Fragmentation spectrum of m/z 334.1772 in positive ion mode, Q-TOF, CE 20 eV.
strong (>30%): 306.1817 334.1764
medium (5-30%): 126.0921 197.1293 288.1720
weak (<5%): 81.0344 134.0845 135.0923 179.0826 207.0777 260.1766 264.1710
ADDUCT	[M+H]+
FORMULA	C17H23N3O4
SMILES	Cc1ccc(N2CCN(C(=O)C(=O)N3CCCC(C)C3)CC2=O)o1
